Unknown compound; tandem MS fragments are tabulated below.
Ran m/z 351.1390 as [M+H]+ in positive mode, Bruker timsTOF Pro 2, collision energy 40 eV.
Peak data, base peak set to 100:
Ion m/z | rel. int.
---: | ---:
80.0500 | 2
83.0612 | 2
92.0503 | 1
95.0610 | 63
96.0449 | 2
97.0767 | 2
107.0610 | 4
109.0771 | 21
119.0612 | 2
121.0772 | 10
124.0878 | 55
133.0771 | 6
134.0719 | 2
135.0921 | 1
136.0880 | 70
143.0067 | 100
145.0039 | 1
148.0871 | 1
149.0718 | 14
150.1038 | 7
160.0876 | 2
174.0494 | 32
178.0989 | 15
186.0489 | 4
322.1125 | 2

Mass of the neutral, [M+H]+ basis: 351.1390 - 1.0073 = 350.1317 Da
Formula: C17H20ClFN4O, +2.2 ppm, RDBE 9 (one of 82 candidates at 10 ppm).
Interpretation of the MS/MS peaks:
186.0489 C9H10ClFN+, loss of C8H11N3O
174.0494 C8H10ClFN+, loss of C9H11N3O
149.0718 C8H9N2O+, loss of C9H12ClFN2
143.0067 C7H5ClF+, loss of C10H16N4O
Possible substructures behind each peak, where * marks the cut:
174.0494 *N(C)Cc1c(F)cccc1Cl
143.0067 *Cc1c(F)cccc1Cl
Result: (3R,4S)-N-[(2-chloro-6-fluorophenyl)methyl]-N-methyl-4-(1-methyl-1H-pyrazol-4-yl)pyrrolidine-3-carboxamide | C17H20ClFN4O | N1CC(C(=O)N(C)Cc2c(F)cccc2Cl)C(c2cnn(C)c2)C1
